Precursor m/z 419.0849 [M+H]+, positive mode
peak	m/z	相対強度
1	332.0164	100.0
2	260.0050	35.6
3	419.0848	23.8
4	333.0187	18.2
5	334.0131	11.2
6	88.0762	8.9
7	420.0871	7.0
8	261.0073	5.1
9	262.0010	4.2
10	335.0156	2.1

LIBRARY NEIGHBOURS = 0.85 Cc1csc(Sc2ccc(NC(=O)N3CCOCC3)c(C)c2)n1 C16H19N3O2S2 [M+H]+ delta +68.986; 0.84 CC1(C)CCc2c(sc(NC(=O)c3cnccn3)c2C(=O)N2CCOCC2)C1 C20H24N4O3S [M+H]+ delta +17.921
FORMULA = C18H18N4O4S2
FRAGMENTS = 332.0164 C14H10N3O3S2+; 260.0050 C9H10NO4S2+; 88.0762 C4H10NO+
NEUTRAL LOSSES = C4H9NO (morpholine) to 332.0164
SMILES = O=C(Nc1cccc(-c2ccn[nH]2)c1)c1sccc1S(=O)(=O)N1CCOCC1
NAME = 3-(morpholine-4-sulfonyl)-N-[3-(1H-pyrazol-5-yl)phenyl]thiophene-2-carboxamide
INSTRUMENT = Bruker timsTOF Pro 2
COLLISION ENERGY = 20 eV
CCS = 189.3
